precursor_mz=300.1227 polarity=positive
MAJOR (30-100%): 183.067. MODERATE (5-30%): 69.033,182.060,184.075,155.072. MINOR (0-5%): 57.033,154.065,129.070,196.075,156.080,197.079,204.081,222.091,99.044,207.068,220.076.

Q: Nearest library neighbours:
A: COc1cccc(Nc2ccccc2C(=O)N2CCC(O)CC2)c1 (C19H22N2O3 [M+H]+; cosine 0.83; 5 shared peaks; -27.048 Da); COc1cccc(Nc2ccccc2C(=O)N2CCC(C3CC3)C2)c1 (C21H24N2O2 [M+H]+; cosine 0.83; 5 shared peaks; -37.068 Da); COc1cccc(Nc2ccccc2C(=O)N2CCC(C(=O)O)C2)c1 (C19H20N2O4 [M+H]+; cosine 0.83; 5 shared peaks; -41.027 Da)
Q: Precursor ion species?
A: [M+H]+
Q: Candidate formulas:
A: C17H17NO4 (-1.1 ppm), C12H18ClN5O2 (+1.7 ppm), C10H23ClN3O3P (-3.8 ppm); 19 CHNOPSFCl formulas within 5 ppm
Q: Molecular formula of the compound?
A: C17H17NO4
Q: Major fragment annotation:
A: 184.075 C12H10NO+, 183.067 C12H9NO+, 182.060 C12H8NO+, 155.072 C11H9N+, 69.033 C4H5O+
Q: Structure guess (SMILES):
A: c12ccccc1Oc1ccccc1N2C1COCC(O)C1O
Q: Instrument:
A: Orbitrap ID-X
Q: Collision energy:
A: NCE 60
